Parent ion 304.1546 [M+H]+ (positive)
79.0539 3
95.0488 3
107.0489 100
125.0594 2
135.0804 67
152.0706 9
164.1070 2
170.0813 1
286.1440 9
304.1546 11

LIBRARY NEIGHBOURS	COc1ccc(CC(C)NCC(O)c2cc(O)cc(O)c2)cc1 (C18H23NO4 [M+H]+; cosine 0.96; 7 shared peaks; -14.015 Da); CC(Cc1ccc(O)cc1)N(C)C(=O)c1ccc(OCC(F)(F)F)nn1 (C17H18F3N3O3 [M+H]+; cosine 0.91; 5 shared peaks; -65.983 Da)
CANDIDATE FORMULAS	C9H23ClFN5O3 (-0.1 ppm), C17H21NO4 (+0.9 ppm), C18H17N5 (-3.5 ppm); 11 CHNOPSFCl formulas within 5 ppm
FORMULA	C17H21NO4
FRAGMENTS	286.1440 C17H20NO3+, 152.0706 C8H10NO2+, 135.0804 C9H11O+, 107.0489 C7H7O+, 79.0539 C6H7+
NAME	fenoterol
SMILES	CC(Cc1ccc(O)cc1)NCC(O)c1cc(O)cc(O)c1
INSTRUMENT	Orbitrap ID-X
COLLISION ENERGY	NCE 20/30/60 merged
